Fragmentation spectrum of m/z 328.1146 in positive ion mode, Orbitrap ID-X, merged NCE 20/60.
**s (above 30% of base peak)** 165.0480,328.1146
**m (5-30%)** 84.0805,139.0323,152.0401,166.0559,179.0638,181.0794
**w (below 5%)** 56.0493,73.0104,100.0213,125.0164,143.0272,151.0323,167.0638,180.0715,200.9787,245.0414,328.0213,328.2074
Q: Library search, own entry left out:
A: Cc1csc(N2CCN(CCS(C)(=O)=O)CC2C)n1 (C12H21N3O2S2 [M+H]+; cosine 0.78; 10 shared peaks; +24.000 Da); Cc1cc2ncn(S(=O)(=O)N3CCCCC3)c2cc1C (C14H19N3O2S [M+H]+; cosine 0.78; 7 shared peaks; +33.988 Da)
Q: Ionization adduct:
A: [M+H]+
Q: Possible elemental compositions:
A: C14H21N3O2S2 (-0.6 ppm), C13H21Cl2F2N3 (-2.2 ppm), C22H17NS (-2.6 ppm), C7H18F4N5O3P (-3.1 ppm); 28 CHNOPSFCl formulas within 5 ppm
Q: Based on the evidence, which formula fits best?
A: C14H21N3O2S2
Q: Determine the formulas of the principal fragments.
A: 179.0638 C9H11N2S+, 165.0480 C8H9N2S+, 139.0323 C6H7N2S+
Q: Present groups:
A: sulfonamide; piperidine; imidazole; thiazole
Q: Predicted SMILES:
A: Cc1cn2c(S(=O)(=O)N3CCCCC3)c(C(C)C)nc2s1
Q: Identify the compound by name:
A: 1-{[2-METHYL-6-(PROPAN-2-YL)IMIDAZO[2,1-B][1,3]THIAZOL-5-YL]SULFONYL}PIPERIDINE
